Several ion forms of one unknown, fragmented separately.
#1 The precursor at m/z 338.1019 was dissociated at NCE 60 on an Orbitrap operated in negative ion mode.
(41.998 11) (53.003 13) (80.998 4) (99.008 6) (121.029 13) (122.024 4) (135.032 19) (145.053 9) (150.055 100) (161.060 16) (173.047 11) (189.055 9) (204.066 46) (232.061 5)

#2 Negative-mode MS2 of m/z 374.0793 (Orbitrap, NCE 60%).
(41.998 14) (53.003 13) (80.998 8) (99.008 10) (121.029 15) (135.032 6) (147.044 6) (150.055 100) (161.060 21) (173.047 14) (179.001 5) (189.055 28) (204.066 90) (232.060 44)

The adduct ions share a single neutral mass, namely 339.1092 from 338.1019 as [M-H]-; 339.1099 from 374.0793 as [M+Cl]-.
Question: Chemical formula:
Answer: C19H17NO5
Question: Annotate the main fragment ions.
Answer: from the [M+Cl]- precursor, 232.060 C12H10NO4-, 204.066 C11H10NO3-, 189.055 C11H9O3-, 161.060 C10H9O2-, 150.055 C8H8NO2-
Question: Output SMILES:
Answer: COC(=O)c1ccc(NC(=O)C2CC(=O)OC2c2ccccc2)cc1
